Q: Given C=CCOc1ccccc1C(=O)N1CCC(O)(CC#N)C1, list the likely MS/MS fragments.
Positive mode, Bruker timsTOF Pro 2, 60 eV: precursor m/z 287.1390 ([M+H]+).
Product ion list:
Ion m/z: 65.039; 68.050; 77.039; 79.055; 80.050; 89.039; 91.055; 92.026; 93.034; 103.055; 105.036; 105.071; 107.049; 115.055; 118.042; 121.029; 131.049; 133.029; 161.060; 162.055
Int.: 37; 88; 999; 402; 91; 43; 206; 144; 370; 496; 104; 388; 97; 328; 50; 740; 29; 58; 44; 41
